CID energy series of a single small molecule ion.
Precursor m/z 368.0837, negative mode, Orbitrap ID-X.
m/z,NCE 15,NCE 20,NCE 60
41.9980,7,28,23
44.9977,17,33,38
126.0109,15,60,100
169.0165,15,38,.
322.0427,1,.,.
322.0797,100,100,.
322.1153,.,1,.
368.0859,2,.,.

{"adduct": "[M+HCOO]-", "fragments": "322.0797 C15H17ClN3OS-, 41.9980 CNO-", "formula": "C15H18ClN3OS", "smiles": "CN(C)C(CNC(=O)Nc1ccc(Cl)cc1)c1cccs1"}
